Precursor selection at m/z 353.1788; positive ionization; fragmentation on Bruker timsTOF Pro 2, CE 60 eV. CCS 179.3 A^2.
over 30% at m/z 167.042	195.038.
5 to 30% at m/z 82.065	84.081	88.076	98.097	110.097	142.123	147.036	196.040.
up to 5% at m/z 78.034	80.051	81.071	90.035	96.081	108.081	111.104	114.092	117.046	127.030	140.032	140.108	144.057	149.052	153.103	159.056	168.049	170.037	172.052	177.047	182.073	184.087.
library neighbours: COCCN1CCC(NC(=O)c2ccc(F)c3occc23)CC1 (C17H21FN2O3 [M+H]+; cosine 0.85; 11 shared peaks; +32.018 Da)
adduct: [M+H]+
neutral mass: 352.1711
candidate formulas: C18H26FN2O2P (-0.2 ppm), C17H22F2N4O2 (+1.3 ppm), C12H23ClF2N8 (+3.7 ppm), C17H27F3O2S (+8.9 ppm); 51 CHNOPSFCl formulas within 10 ppm
formula: C17H22F2N4O2
precursor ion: C17H23F2N4O2+
fragments: 195.038 C9H5F2N2O+, 167.042 C8H5F2N2+, 142.123 C8H16NO+
smiles: FC(F)c1nc2ccccn2c1C(=O)NC1CCN(CCOC)CC1
